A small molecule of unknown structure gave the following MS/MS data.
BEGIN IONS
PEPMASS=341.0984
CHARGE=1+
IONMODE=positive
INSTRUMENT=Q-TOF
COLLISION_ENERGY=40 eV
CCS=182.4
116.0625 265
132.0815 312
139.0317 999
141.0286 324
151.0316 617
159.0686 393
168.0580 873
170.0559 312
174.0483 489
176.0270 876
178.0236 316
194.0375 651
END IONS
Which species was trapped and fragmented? [M+H]+. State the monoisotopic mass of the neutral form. 340.0902. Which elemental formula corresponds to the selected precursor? C15H16ClF2N4O+. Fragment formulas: 194.0375 C10H9ClNO+. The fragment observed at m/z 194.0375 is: C10H9ClNO+. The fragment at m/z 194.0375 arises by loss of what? C5H7F2N3. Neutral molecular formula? C15H15ClF2N4O. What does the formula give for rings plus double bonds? 9. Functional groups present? urea, benzene ring, pyrazole, aryl chloride. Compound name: 6-chloro-N-[1-(2,2-difluoroethyl)-1H-pyrazol-4-yl]-1,2,3,4-tetrahydroisoquinoline-2-carboxamide. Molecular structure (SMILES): O=C(Nc1cnn(CC(F)F)c1)N1CCc2cc(Cl)ccc2C1.
